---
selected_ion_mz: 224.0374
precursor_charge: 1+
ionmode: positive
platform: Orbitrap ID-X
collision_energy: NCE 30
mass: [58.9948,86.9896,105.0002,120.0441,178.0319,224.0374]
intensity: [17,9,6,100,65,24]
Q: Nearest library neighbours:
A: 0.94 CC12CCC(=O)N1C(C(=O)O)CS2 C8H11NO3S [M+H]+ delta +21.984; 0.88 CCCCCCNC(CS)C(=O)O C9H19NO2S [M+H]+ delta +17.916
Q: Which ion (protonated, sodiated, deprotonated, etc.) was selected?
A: [M+H]+
Q: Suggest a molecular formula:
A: C10H9NO3S
Q: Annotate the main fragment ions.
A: 178.0319 C9H8NOS+; 120.0441 C7H6NO+; 58.9948 C2H3S+
Q: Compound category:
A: Organic acids and derivatives / Carboxylic acids and derivatives
Q: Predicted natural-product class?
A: Alkaloids; Serine alkaloids; Thiazole alkaloids
Q: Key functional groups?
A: carboxylic acid; phenol; thioether; benzene ring
Q: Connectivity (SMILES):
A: O=C(O)C1CSC(c2ccccc2O)=N1
Q: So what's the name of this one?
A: Dihydroaeruginoic acid
Q: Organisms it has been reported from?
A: Zymoseptoria tritici, Septoria tritici
